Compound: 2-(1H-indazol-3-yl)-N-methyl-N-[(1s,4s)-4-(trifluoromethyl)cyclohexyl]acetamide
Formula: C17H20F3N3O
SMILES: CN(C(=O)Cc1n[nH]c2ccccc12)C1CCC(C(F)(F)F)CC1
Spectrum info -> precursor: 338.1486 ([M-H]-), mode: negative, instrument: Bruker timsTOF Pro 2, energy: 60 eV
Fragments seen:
101.041 100
129.046 11
130.053 9
131.062 45
157.040 10
